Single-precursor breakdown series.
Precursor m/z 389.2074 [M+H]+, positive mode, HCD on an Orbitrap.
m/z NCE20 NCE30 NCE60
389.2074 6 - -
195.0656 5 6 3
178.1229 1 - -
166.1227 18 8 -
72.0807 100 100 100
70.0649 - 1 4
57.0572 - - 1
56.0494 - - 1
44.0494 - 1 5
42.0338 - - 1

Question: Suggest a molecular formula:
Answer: C21H28N2O5
Question: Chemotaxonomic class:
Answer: Benzenoids > Benzene and substituted derivatives > Benzoic acids and derivatives
Question: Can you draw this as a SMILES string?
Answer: COc1cc(C(=O)NCc2ccc(OCCN(C)C)cc2)cc(OC)c1OC
Question: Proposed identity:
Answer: trimethobenzamide
